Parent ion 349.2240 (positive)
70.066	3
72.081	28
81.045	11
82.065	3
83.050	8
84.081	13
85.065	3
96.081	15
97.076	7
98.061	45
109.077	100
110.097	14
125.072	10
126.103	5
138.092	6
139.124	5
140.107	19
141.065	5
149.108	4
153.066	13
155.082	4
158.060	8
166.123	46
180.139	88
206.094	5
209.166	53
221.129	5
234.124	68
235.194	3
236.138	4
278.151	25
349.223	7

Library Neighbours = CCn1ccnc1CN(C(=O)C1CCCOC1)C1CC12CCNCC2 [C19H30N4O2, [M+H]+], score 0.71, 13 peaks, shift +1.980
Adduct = [M+H]+
Formula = C18H28N4O3
Fragments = 278.151 C14H20N3O3+; 234.124 C12H16N3O2+; 209.166 C12H21N2O+; 180.139 C11H18NO+; 166.123 C10H16NO+; 109.077 C6H9N2+; 98.061 C5H8NO+; 72.081 C4H10N+
Smiles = Cn1c(CN2CCC(CC(=O)N3CCCC3)CC2)cc(=O)n(C)c1=O
Instrument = Bruker timsTOF Pro 2
Collision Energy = 40 eV
Ccs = 185.6
